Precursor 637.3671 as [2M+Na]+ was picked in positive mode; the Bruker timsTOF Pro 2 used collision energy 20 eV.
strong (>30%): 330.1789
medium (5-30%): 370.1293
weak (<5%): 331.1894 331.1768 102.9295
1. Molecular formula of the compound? C16H25N3O3
2. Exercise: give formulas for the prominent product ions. 330.1789 C16H25N3NaO3+
